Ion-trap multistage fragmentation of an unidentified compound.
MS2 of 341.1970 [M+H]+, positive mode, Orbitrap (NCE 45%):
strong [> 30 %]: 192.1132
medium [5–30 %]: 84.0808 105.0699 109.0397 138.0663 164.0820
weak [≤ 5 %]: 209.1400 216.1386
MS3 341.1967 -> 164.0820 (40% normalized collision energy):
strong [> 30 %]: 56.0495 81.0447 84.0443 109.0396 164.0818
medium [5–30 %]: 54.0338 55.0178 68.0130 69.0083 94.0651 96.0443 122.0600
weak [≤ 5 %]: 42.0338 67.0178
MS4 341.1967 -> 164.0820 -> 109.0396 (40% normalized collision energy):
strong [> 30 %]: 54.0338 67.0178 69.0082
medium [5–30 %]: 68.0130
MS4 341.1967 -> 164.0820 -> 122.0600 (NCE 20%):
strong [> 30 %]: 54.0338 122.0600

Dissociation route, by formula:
C19H25N4O2+ -(C11H15NO)-> C8H10N3O+ -(C3H5N)-> C5H5N2O+
C19H25N4O2+ -(C11H15NO)-> C8H10N3O+ -(CH2N2)-> C7H8NO+
Proposed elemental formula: C19H24N4O2. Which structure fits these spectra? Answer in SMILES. Cc1ccc(CC(=O)NC2CCCN(c3nc(C)cc(=O)[nH]3)C2)cc1.
